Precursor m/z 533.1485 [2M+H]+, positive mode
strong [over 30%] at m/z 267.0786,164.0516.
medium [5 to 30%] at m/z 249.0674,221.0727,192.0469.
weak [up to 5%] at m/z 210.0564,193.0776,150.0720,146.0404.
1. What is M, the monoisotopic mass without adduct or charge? 266.0703
2. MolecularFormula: C12H11FN2O4
3. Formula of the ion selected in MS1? C24H23F2N4O8+
4. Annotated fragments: 249.0674 C12H10FN2O3+, 210.0564 C10H9FNO3+
5. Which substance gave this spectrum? 2-[(7-fluoro-2-oxo-1,2,3,4-tetrahydroquinolin-4-yl)formamido]acetic acid
6. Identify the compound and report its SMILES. O=C(O)CNC(=O)C1CC(=O)Nc2cc(F)ccc21
7. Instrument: Bruker timsTOF Pro 2
8. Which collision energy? 40 eV
9. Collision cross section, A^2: 197.7
